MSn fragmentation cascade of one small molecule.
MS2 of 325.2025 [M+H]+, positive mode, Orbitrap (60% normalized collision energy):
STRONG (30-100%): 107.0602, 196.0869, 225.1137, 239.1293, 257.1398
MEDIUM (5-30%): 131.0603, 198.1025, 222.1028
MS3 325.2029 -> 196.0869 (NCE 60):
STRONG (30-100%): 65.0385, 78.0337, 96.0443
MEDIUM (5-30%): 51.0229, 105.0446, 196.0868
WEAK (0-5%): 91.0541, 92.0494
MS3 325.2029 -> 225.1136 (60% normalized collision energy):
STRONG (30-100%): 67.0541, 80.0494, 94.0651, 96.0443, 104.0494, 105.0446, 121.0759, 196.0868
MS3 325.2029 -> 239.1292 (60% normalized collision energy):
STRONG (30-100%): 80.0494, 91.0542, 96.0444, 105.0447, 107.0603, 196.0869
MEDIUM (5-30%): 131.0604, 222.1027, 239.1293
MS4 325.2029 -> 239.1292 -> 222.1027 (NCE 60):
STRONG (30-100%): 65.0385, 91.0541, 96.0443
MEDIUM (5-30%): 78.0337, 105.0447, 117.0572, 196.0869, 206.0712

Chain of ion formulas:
C19H25N4O+ -(C7H15NO)-> C12H10N3+
C19H25N4O+ -(C6H12O)-> C13H13N4+
C19H25N4O+ -(C5H10O)-> C14H15N4+ -(H3N)-> C14H12N3+
Molecular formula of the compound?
C19H24N4O
SMILES:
CC(C)C1CN(c2nc(-c3ccccn3)nc3c2CCC3)CCO1
